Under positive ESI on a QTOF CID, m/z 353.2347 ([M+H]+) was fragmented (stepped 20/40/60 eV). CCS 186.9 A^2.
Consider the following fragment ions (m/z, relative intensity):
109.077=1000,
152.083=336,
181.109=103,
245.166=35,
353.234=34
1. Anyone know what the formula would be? C21H28N4O
2. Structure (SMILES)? CC(NC(=O)N1CC2(CCCCC2)C1c1ccccc1)c1ccn(C)n1
3. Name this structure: N-[1-(1-methyl-1H-pyrazol-3-yl)ethyl]-1-phenyl-2-azaspiro[3.5]nonane-2-carboxamide
